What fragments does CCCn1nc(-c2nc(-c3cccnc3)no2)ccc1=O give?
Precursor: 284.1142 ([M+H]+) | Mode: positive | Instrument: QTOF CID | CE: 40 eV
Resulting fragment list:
strong (>30%): 242.068 121.040
medium (5-30%): 284.115 227.057 120.056 105.045
weak (<5%): 79.042
